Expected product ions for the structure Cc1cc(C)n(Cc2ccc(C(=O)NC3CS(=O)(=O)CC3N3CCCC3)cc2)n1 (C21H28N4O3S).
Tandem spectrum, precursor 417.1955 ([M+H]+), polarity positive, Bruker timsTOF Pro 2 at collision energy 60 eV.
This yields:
[77.039,111](C6H5+) [104.050,179](C7H6N+) [105.034,315](C7H5O+) [105.070,100](C8H9+) [107.061,471](C6H7N2+) [109.076,107](C6H9N2+) [118.042,61] [143.074,148](C10H9N+) [185.108,999](C12H13N2+) [212.118,113](C13H14N3+) [213.103,74](C13H13N2O+) [250.054,201](C12H12NO3S+)
Ion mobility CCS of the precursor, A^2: 210.8
